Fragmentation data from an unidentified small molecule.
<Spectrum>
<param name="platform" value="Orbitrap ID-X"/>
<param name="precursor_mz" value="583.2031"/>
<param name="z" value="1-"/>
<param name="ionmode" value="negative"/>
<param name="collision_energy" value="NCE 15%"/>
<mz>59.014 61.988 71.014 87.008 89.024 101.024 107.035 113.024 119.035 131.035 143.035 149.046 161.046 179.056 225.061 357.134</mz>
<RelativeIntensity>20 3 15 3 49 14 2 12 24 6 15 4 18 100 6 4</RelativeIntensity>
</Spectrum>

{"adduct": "[M+HCOO]-", "diagnostic_ions": "113.024 = hexuronic-acid or hexose ring fragment, 59.014 = acetate or sugar cross-ring ion", "formula": "C26H34O12", "rdbe": "10", "smiles": "COc1cc(C2OCC(C(OC3OC(CO)C(O)C(O)C3O)c3ccc(O)c(OC)c3)C2CO)ccc1O", "name": "Tanegoside (Not validated)"}
